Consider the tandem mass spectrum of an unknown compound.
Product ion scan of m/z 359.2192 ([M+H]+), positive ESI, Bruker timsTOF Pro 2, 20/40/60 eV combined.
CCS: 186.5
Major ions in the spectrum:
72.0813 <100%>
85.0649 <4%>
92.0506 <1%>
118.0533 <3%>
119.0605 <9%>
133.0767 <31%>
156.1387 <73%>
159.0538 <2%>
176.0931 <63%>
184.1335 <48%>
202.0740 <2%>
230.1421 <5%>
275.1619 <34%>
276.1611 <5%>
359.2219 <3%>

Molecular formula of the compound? C18H26N6O2
Resolved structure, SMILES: CC(C)CC(=O)NC(C(=O)Nc1cccc(-c2nnnn2C)c1)C(C)C
